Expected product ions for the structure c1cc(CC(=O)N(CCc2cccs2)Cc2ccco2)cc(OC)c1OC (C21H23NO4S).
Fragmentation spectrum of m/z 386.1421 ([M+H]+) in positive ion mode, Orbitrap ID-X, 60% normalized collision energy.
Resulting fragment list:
(53.0383, 129) = C4H5+, (81.0332, 999) = C5H5O+, (111.0261, 250) = C6H7S+, (151.0753, 169) = C9H11O2+, (194.0967, 39), (195.1045, 25)
